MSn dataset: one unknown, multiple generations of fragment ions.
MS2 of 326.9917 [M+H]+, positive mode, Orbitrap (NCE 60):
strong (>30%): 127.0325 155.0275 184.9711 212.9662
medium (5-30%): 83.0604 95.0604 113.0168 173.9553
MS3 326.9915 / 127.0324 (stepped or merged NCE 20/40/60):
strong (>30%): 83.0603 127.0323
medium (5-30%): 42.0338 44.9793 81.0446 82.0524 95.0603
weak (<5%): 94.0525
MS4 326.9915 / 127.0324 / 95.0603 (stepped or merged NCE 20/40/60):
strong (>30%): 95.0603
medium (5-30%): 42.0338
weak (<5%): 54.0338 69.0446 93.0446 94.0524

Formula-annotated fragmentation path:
C11H12BrN4OS+, minus C6H5BrN2O gives C5H7N2S+, minus S gives C5H7N2+
{"formula": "C11H11BrN4OS", "smiles": "Cn1ccnc1SCC(=O)Nc1ccc(Br)cn1"}
